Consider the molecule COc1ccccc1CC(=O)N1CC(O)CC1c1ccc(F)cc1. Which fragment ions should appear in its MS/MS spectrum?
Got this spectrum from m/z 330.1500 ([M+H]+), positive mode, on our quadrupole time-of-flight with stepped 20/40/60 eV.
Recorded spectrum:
91.0545[938] [C7H7+]  93.0701[91] [C7H9+]  121.0651[1000] [C8H9O+]  127.0546[99] [C10H7+]  147.0607[239] [C10H8F+]  164.0876[565] [C10H11FN+]  312.1397[96] [C19H19FNO2+]  330.1508[628] [C19H21FNO3+]
